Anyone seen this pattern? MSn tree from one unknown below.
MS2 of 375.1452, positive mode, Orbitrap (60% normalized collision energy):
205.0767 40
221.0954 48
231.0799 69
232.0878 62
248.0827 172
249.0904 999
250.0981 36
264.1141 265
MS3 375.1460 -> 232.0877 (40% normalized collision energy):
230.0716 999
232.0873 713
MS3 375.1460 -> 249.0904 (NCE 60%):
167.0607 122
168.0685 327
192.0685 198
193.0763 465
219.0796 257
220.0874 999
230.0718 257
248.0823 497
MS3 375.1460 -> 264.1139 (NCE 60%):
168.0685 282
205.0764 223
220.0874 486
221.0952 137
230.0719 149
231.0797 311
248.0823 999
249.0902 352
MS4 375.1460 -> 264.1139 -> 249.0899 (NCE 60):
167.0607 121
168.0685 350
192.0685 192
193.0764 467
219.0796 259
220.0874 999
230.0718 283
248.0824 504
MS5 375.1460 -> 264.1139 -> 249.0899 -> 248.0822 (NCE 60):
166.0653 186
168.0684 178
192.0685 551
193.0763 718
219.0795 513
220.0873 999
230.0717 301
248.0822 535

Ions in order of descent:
C21H19N4O3+ -(C6H9NO3)-> C15H10N3+
C21H19N4O3+ -(C5H5NO2)-> C16H14N3O+ -(CH3)-> C15H11N3O+ -(H)-> C15H10N3O+
What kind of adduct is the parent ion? [M+H]+. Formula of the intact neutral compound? C21H18N4O3. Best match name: nmdpef. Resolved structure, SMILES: COc1ccc2c(n1)c(CCNC(=O)c1ccco1)c1n2Cc2cccnc2-1.
